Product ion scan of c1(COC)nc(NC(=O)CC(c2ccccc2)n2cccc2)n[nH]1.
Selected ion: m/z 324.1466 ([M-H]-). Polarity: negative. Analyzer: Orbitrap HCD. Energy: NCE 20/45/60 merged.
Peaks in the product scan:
BEGIN PEAKS
(324.1451, 1000)
(257.1032, 644)
(153.0410, 378)
(127.0618, 532)
(121.0148, 33)
(113.0464, 39)
(109.0149, 20)
(97.0514, 43)
(83.0357, 76)
(66.0343, 514)
(41.9980, 23)
END PEAKS
